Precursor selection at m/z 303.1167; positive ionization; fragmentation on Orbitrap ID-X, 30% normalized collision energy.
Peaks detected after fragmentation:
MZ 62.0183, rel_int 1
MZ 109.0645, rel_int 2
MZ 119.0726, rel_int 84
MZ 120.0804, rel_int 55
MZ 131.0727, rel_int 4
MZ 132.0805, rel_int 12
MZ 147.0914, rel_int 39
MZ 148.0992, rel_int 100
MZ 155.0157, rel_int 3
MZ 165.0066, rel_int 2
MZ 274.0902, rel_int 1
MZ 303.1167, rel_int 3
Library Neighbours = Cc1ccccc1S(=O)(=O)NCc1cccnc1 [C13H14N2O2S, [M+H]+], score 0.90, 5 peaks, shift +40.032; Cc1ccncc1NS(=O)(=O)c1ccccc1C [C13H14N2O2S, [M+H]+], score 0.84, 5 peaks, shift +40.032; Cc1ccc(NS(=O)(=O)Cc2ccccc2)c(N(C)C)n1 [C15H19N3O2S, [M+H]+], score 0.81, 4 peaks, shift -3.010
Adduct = [M+H]+
Candidate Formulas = C12H21ClF2O4 (-0.7 ppm), C10H24Cl2N4S (-1.5 ppm), C16H18N2O2S (+1.7 ppm), C14H23O3PS (-3.7 ppm); 23 CHNOPSFCl formulas within 5 ppm
Formula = C16H18N2O2S
Fragments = 148.0992 C9H12N2+; 147.0914 C9H11N2+; 132.0805 C9H10N+; 131.0727 C9H9N+; 120.0804 C8H10N+; 119.0726 C8H9N+
